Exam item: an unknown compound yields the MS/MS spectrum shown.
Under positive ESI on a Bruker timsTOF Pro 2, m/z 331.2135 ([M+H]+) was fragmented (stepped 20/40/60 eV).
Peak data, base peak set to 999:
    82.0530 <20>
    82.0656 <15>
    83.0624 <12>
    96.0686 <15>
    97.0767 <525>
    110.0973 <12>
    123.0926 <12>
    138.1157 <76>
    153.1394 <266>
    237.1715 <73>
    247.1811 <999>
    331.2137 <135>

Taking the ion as [M+H]+, the neutral mass is 331.2135 - 1.0073 = 330.2062 Da.
Taking C18H26N4O2 from the 19 candidates at 10 ppm (+2.0 ppm error, RDBE 8).
Candidate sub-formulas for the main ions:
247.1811 C15H23N2O+, loss of C3H4N2O
237.1715 C12H21N4O+, loss of C6H6O
153.1394 C9H17N2+, loss of C9H10N2O2
138.1157 C8H14N2+, loss of C10H13N2O2
97.0767 C5H9N2+, loss of C13H18N2O2
Possible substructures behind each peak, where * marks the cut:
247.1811 *C1CN(CC(C)(C)Oc2ccccc2)CCN1C
237.1715 *C(C)(C)CN1CCN(C)C(c2nc(C)no2)C1
153.1394 *C1CN(CC(*)(C)C)CCN1C
97.0767 *C1CN(*)CCN1C
Everything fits 1-methyl-2-(3-methyl-1,2,4-oxadiazol-5-yl)-4-(2-methyl-2-phenoxypropyl)piperazine, C18H26N4O2, SMILES Cc1noc(C2CN(CC(C)(C)Oc3ccccc3)CCN2C)n1.
